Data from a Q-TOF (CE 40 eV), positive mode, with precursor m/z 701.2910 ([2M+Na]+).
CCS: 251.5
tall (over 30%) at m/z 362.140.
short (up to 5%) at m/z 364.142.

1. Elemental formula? C17H25NO4S
2. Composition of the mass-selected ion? C34H50N2NaO8S2+
3. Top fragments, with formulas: 362.140 C17H25NNaO4S+
